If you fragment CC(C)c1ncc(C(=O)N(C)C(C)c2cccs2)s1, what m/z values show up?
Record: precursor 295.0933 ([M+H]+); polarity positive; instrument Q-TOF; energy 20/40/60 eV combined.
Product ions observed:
strong (>30%): 112.0222 [C5H6NS+] 113.0298 [C5H7NS+] 128.0532 [C6H10NS+] 185.0748 [C8H13N2OS+] 295.0942 [C14H19N2OS2+]
medium (5-30%): 86.0066 [C3H4NS+] 111.0268 [C6H7S+] 183.0591 [C8H11N2OS+]
weak (<5%): 77.0391 169.0432 [C7H9N2OS+] 170.0511 [C7H10N2OS+]
Collision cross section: 170.8
